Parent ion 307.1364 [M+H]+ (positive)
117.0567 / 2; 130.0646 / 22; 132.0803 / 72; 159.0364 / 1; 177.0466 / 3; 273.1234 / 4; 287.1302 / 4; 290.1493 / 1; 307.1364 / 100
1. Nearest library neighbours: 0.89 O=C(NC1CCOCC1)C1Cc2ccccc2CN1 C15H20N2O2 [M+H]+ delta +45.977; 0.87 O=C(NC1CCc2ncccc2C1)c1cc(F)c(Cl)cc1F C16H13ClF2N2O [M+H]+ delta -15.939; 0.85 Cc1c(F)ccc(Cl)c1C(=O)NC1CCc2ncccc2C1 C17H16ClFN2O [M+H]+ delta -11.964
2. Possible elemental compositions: C15H16F2N4O (-0.3 ppm), C9H18N6O6 (+1.1 ppm), C12H23ClN4OS (+3.3 ppm), C11H23N4O2PS (+3.9 ppm), C10H16F6N4 (+3.9 ppm); 19 CHNOPSFCl formulas within 5 ppm
3. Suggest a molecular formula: C15H16F2N4O
4. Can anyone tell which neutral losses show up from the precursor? FH (hydrogen fluoride) to 287.1302
5. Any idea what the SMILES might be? Cn1nc(C(=O)NC(c2cccnc2)C2CC2)cc1C(F)F
6. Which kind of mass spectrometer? Orbitrap ID-X
7. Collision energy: 20% (normalized)
